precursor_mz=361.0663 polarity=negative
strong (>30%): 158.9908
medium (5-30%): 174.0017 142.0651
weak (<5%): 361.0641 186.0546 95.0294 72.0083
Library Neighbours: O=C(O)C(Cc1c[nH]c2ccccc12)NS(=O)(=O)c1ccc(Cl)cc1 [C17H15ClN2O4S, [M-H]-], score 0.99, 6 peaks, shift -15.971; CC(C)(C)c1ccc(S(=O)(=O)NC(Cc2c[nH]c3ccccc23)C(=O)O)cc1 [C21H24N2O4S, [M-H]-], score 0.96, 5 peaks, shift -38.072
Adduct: [M-H]-
Neutral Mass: 362.0737
Candidate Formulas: C17H15FN2O4S (-0.2 ppm), C14H20Cl2N4OS (+0.2 ppm), C14H13F3N2O6 (+2.8 ppm), C19H16ClFO4 (+4.0 ppm); 76 CHNOPSFCl formulas within 5 ppm
Formula: C17H15FN2O4S
Precursor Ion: C17H14FN2O4S-
Rdbe: 11
Smiles: O=C(O)C(Cc1c[nH]c2ccccc12)NS(=O)(=O)c1ccc(F)cc1
Instrument: Orbitrap ID-X
Collision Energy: NCE 30%
